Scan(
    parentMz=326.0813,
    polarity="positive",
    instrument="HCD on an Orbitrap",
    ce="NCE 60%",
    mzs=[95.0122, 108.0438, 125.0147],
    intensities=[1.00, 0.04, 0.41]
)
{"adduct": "[M]+", "formula": "C18H15ClN2O2", "fragments": "125.0147 C7H6Cl+, 95.0122 C5H3O2+", "diagnostic_ions": "125.0147 = chlorobenzyl", "rdbe": "12", "groups": "amide; aniline nitrogen; benzene ring; furan; aryl chloride", "smiles": "O=C(Nc1ccc(NCc2ccc(Cl)cc2)cc1)c1ccco1"}
